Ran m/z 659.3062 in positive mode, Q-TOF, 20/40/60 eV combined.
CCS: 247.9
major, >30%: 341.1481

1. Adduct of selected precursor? [2M+Na]+
2. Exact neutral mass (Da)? 318.1580
3. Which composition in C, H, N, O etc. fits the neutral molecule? C17H22N2O4
